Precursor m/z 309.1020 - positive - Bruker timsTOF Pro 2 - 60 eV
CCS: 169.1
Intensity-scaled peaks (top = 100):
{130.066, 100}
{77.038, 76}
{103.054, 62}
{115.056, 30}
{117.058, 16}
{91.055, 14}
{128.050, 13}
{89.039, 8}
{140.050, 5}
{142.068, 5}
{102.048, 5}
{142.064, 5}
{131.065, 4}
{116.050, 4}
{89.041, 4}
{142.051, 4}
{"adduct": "[M+H]+", "formula": "C13H16N4O3S", "smiles": "O=S(=O)(NCc1cn(-c2ccccc2CO)nn1)C1CC1"}
